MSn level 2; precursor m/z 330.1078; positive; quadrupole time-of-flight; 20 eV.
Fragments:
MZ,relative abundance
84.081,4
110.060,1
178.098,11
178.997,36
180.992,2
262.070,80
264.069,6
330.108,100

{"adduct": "[M+H]+", "formula": "C17H16FN3OS", "fragments": "262.070 C14H13FNOS+; 178.997 C9H4FOS+; 178.098 C9H12N3O+; 84.081 C5H10N+", "diagnostic_ions": "84.081 = tetrahydropyridinium (piperidine type)", "smiles": "O=C(c1cc2cc(F)ccc2s1)N1CCCC(n2cccn2)C1", "name": "1-(5-fluoro-1-benzothiophene-2-carbonyl)-3-(1H-pyrazol-1-yl)piperidine"}
